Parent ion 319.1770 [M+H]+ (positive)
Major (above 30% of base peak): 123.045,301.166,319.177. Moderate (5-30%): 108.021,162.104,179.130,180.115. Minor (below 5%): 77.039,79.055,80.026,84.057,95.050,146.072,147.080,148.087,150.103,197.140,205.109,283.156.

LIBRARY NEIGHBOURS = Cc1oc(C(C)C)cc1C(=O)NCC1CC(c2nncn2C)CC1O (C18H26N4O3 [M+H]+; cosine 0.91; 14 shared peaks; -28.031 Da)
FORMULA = C16H22N4O3
PRECURSOR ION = C16H23N4O3+
GROUPS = amide; alcohol; furan
SMILES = Cn1cnnc1C1CC(O)C(CNC(=O)c2ccoc2CC)C1
INSTRUMENT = Bruker timsTOF Pro 2
COLLISION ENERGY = 20/40/60 eV combined
CCS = 175.1
